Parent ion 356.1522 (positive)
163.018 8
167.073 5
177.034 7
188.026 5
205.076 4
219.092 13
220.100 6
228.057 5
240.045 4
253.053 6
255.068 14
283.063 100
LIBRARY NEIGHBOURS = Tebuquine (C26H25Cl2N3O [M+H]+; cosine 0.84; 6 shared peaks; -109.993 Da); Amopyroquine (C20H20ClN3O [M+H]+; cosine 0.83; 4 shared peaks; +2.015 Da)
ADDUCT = [M+H]+
NEUTRAL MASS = 355.1451
FORMULA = C20H22ClN3O
FRAGMENTS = 283.063 C16H12ClN2O+, 255.068 C15H12ClN2+, 219.092 C15H11N2+
CLASS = Quinolines and derivatives / Aminoquinolines and derivatives
SMILES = CCN(CC)Cc1cc(Nc2ccnc3cc(Cl)ccc23)ccc1O
NAME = amodiaquine
INSTRUMENT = Orbitrap ID-X, MSn scans merged into one pseudo-MS2
COLLISION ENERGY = NCE 20/30/40/60 merged
